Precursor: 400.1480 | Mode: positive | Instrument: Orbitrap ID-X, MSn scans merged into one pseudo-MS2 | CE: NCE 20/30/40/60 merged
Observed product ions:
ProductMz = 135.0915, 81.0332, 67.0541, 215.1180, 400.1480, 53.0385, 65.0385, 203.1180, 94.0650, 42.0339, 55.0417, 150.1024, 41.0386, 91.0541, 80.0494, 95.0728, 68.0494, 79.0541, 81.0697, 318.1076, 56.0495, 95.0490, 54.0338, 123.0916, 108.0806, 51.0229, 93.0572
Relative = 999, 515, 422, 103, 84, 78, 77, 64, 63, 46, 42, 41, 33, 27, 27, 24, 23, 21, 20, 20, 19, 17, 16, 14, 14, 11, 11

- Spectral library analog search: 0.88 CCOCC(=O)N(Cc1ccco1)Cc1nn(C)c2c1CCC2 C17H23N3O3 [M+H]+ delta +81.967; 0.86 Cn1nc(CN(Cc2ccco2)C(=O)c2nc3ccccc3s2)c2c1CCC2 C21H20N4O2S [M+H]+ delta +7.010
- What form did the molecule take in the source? [M+H]+
- Which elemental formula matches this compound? C21H22FN3O2S
- Putative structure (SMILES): Cn1nc(CN(Cc2ccco2)C(=O)CSc2ccc(F)cc2)c2c1CCC2
